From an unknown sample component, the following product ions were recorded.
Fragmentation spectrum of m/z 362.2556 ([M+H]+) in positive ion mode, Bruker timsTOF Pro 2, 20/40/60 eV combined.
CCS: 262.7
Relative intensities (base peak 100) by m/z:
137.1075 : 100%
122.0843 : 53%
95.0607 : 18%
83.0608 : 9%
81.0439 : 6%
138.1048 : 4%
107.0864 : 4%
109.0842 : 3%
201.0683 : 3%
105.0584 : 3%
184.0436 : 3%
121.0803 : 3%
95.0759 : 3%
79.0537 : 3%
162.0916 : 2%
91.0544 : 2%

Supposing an [M+H]+ ion, M works out to 362.2556 - 1.0073 = 361.2483 Da.
The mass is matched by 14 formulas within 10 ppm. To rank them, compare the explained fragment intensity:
C19H31N5O2 +1.5 ppm, 93%
C17H36N3O3P -3.1 ppm, 92%
C16H35N5O2S -7.8 ppm, 92%
C16H32FN5O3 -1.6 ppm, 91%
C14H29F2N9 -8.5 ppm, 91%
Coverage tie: C19H31N5O2 and C17H36N3O3P. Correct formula C19H31N5O2, mass error +1.5 ppm, RDBE 7.
Formulas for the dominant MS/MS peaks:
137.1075 C8H13N2+, loss of C11H19N3O2
122.0843 C7H10N2+, loss of C12H22N3O2
95.0607 C5H7N2+, loss of C14H25N3O2
83.0608 C4H7N2+, loss of C15H25N3O2
81.0439 C4H5N2+, loss of C15H27N3O2
Correct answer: CC(C)c1noc(C(NCc2c[nH]nc2C(C)(C)C)C2CCOCC2)n1 with formula C19H31N5O2
